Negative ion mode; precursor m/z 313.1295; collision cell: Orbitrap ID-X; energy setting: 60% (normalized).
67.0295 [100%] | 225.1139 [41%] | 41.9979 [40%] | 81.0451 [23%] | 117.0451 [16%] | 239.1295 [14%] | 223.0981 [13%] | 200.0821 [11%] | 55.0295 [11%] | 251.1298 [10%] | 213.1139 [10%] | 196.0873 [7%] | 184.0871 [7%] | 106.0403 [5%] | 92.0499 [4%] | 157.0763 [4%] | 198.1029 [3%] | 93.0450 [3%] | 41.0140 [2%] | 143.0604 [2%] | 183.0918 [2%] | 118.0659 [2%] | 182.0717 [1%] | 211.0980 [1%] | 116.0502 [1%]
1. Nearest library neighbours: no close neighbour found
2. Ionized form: [M-H]-
3. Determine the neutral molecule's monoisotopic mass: 314.1379
4. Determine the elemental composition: C16H18N4O3
5. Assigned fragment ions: 239.1295 C14H15N4-, 225.1139 C13H13N4-, 223.0981 C13H11N4-, 200.0821 C11H10N3O-, 117.0451 C7H5N2-
6. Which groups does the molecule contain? carboxylic acid, aniline nitrogen, benzene ring, morpholine, pyrimidine
7. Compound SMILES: Cc1cc(Nc2ccccc2C(=O)O)nc(N2CCOCC2)n1
